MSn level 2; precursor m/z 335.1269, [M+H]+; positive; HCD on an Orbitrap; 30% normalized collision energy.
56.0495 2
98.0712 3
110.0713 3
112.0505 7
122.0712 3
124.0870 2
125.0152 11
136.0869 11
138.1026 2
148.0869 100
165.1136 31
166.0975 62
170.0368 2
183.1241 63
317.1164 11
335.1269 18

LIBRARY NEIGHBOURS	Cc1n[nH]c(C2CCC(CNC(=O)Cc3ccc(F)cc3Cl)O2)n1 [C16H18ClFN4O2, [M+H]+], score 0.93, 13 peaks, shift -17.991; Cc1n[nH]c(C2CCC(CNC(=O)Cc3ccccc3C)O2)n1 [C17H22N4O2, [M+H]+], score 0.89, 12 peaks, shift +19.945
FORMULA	C16H19ClN4O2
FRAGMENTS	183.1241 C8H15N4O+, 166.0975 C8H12N3O+, 165.1136 C8H13N4+, 148.0869 C8H10N3+, 125.0152 C7H6Cl+
SMILES	Cc1nc(C2CCC(CNC(=O)Cc3ccccc3Cl)O2)n[nH]1
